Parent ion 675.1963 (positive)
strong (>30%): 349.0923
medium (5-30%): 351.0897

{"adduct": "[2M+Na]+", "neutral_mass": "326.1033", "formula": "C15H19ClN2O4", "fragments": "349.0923 C15H19ClN2NaO4+", "instrument": "Bruker timsTOF Pro 2", "collision_energy": "20/40/60 eV combined", "ccs": "239.0"}
